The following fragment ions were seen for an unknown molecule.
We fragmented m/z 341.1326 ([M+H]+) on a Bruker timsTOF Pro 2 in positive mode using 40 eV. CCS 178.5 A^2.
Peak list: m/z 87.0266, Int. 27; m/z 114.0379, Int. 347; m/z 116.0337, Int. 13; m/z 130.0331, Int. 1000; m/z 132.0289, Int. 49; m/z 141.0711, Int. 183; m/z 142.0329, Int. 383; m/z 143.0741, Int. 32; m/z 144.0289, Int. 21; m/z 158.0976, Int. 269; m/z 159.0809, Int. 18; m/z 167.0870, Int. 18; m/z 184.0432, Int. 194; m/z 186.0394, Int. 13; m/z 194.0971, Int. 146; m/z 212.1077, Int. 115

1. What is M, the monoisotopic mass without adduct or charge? 340.1245
2. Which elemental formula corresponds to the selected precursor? C19H21N2O2S+
3. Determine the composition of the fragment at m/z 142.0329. C6H8NOS+
4. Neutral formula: C19H20N2O2S
5. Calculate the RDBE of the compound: 11
6. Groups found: amide, benzene ring, thiazole
7. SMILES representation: Cc1ccc2ccccc2c1NC(=O)CCn1c(C)c(C)sc1=O
